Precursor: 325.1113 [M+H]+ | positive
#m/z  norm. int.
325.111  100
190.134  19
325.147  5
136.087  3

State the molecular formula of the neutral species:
C17H16N4OS
Formula, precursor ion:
C17H17N4OS+
Connectivity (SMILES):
N1(c2ncnc3ccsc23)CCN(Cc2ccccc2)C(=O)C1
MS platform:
Orbitrap ID-X
Energy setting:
NCE 20%
